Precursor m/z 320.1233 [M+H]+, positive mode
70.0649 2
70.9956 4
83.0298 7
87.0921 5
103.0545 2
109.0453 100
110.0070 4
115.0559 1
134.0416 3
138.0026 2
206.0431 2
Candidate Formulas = C8H20ClF2N7S (+0.9 ppm), C16H18FN3OS (+1.8 ppm), C13H22FN3OS2 (-8.8 ppm); 47 CHNOPSFCl formulas within 10 ppm
Formula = C16H18FN3OS
Smiles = C(=O)(Cc1csc(Cc2ccc(F)cc2)n1)N1CCC(N)C1
Name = 1-(3-aminopyrrolidin-1-yl)-2-{2-[(4-fluorophenyl)methyl]-1,3-thiazol-4-yl}ethan-1-one
Instrument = Bruker timsTOF Pro 2
Collision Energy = 60 eV
Ccs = 175.7
